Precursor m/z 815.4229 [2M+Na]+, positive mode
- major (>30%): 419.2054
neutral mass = 396.2161
formula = C22H28N4O3
fragments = 419.2054 C22H28N4NaO3+
instrument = Bruker timsTOF Pro 2
collision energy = 60 eV
ccs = 271.7
